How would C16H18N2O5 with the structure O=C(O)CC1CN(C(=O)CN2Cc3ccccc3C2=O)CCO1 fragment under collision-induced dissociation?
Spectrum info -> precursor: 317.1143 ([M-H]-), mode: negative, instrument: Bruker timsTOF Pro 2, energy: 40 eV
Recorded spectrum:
mass/charge  RA (%)
91.056  11.5
128.050  5.9
132.045  9.1
144.045  18.8
144.066  3.4
146.061  100.0
190.051  18.7
